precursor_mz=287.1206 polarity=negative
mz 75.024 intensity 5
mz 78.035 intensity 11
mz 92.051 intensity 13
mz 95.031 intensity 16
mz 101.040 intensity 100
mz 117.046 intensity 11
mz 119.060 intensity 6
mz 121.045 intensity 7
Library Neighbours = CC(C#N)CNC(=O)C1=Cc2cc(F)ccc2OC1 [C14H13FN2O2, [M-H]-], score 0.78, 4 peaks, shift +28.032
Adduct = [M-H]-
Formula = C16H17FN2O2
Fragments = 117.046 C7H5N2-, 101.040 C8H5-, 95.031 C6H4F-, 92.051 C6H6N-, 78.035 C5H4N-
Groups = carboxylic acid, tertiary amine, benzene ring, pyridine, aryl fluoride
Smiles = CN(CCc1ccc(F)cc1)Cc1ncccc1C(=O)O
Name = 2-({[2-(4-fluorophenyl)ethyl](methyl)amino}methyl)pyridine-3-carboxylic acid
Instrument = Bruker timsTOF Pro 2
Collision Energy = 60 eV
Ccs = 166.4
